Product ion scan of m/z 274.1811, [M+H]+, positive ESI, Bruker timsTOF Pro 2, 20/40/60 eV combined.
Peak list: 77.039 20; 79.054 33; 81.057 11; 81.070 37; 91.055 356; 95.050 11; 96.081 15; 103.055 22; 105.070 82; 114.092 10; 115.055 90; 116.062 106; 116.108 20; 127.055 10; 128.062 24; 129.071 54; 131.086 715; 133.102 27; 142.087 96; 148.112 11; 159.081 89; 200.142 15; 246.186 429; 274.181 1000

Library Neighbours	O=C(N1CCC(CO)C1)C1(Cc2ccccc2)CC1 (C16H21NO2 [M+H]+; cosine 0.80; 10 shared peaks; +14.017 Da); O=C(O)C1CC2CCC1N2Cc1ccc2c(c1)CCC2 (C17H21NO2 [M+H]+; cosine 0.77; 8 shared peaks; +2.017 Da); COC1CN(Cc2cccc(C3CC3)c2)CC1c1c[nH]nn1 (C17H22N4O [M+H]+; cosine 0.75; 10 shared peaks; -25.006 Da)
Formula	C17H23NO2
Fragments	246.186 C16H24NO+, 159.081 C11H11O+, 142.087 C7H12NO2+, 131.086 C10H11+, 116.062 C9H8+, 115.055 C9H7+, 105.070 C8H9+, 91.055 C7H7+
Neutral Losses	CO (carbon monoxide) to 246.186
Smiles	Cc1ccccc1C1(C(=O)N2CC(C)C(CO)C2)CC1
